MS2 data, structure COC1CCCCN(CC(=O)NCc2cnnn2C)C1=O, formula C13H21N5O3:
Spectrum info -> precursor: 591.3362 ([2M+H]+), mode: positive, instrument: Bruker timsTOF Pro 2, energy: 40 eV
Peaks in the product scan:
Product m/z,intensity [%],assignment
29.0114,2,
128.1065,18,C7H14NO+
183.0524,2,
184.0996,17,
205.0960,20,
206.0718,2,
296.1715,100,C13H22N5O3+
Collision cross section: 221.1
